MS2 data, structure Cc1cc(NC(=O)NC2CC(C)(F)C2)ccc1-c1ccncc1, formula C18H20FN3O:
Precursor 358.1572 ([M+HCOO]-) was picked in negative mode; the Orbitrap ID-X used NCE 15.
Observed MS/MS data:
n          mass       INTENSITY
1          312.1517   100
2          183.0930   28
3          44.9981    6
4          292.1455   5
5          358.1572   2
